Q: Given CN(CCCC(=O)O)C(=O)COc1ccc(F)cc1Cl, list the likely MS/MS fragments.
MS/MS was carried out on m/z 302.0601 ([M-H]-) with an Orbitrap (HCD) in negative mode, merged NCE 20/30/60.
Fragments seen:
109.0090 7
116.0713 17
144.9856 100
302.0603 8
